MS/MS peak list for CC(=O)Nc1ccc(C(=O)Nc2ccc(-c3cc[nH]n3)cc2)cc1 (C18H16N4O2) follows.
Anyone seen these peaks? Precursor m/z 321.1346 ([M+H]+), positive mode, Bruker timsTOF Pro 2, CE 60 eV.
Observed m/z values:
65.0391	6
77.0390	5	C6H5+
92.0503	58	C6H6N+
93.0340	3
94.0657	8	C6H8N+
116.0505	2	C8H6N+
120.0454	100	C7H6NO+
121.0293	7
131.0614	8	C8H7N2+
158.0723	5	C9H8N3+
